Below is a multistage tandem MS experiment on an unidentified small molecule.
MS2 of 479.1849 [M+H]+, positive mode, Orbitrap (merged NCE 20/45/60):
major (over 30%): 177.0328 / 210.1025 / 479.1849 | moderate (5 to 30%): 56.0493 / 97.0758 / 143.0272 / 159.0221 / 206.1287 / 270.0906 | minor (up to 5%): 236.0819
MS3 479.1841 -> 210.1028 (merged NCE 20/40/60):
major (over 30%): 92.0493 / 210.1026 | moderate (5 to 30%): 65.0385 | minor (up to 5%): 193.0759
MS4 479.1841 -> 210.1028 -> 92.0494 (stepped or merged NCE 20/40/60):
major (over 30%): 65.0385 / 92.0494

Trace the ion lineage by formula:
C24H27N6O3S+ -(C11H15N3O3S)-> C13H12N3+ -(C7H6N2)-> C6H6N+
State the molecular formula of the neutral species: C24H26N6O3S. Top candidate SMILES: CCn1cnc(S(=O)(=O)N2CCCC(C(=O)Nc3ccc(-c4nc5ccccc5[nH]4)cc3)C2)c1. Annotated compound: N-[4-(1H-1,3-BENZODIAZOL-2-YL)PHENYL]-1-[(1-ETHYL-1H-IMIDAZOL-4-YL)SULFONYL]PIPERIDINE-3-CARBOXAMIDE.
